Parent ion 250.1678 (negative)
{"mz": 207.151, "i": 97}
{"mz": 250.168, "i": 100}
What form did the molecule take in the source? [M-H]-
Deduce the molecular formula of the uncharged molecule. C12H21N5O
What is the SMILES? CCC(CC1CCCCC1)C(=O)Nc1nnn[nH]1
MS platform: Bruker timsTOF Pro 2
Energy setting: 20 eV
CCS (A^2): 162.1
